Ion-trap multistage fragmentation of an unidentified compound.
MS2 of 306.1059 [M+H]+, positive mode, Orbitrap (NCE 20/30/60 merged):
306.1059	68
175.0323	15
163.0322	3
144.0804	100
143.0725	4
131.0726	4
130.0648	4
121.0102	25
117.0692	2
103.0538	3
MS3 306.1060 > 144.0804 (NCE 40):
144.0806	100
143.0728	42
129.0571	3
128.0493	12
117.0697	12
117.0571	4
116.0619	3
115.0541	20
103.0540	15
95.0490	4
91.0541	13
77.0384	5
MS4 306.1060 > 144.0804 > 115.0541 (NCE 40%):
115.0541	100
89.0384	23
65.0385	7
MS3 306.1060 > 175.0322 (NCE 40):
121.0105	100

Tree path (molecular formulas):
C18H16N3S+ -(C8H6N2S)-> C10H10N+ -(CH3N)-> C9H7+
C18H16N3S+ -(C9H9N)-> C9H7N2S+
- Suggest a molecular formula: C18H15N3S
- Give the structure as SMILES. c1(-c2ccccc2)nnc(Cn2c(C)cc3ccccc32)s1
- Name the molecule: 2-methyl-1-[(5-phenyl-1,3,4-thiadiazol-2-yl)methyl]-1H-indole
